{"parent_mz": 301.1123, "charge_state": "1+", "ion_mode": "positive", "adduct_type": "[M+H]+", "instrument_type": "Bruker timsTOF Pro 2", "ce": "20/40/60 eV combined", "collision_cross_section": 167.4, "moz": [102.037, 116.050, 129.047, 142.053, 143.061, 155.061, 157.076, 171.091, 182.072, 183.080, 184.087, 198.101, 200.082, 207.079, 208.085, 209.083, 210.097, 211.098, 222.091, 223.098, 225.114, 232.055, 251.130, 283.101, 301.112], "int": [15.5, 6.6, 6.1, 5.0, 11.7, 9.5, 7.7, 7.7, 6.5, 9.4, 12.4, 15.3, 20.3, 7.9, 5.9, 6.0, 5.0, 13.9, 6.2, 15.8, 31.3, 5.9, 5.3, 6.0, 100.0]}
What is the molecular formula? C15H16N4OS
PRECURSOR_FORMULA: C15H17N4OS+
Which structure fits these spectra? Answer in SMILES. c1ccc2c(N3CCS(=O)CC3)nc3cc(C)nn3c2c1
